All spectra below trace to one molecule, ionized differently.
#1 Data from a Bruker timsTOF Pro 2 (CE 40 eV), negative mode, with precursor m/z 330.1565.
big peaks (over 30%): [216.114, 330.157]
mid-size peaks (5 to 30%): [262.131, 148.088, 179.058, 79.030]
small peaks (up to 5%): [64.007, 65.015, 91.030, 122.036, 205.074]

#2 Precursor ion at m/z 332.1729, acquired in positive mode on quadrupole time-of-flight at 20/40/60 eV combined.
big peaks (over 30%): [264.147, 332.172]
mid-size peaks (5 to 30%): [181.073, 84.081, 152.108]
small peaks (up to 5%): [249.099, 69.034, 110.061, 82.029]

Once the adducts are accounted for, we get 331.1638 from 330.1565 as [M-H]-, 331.1656 from 332.1729 as [M+H]+.
{"formula": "C16H21N5O3", "fragments": "from the [M+H]+ precursor, 264.147 C12H18N5O2+; 181.073 C7H9N4O2+; 152.108 C9H14NO+; 84.081 C5H10N+; 69.034 C4H5O+", "smiles": "Cn1c(NC2CCN(C(=O)C3CC3)CC2)c(C#N)c(=O)n(C)c1=O"}
